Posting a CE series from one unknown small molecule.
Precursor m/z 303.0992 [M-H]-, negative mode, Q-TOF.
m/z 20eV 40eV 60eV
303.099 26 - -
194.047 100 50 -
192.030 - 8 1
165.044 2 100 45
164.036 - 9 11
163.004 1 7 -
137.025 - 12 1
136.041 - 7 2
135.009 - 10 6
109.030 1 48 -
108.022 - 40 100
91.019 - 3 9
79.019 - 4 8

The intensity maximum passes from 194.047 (C9H8NO4-) at low energy to 108.022 (C6H4O2-) at high energy.
- What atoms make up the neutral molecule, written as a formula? C15H16N2O5
- Annotation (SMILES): CCc1nocc1CN(C)C(=O)c1cc2c(cc1O)OCO2
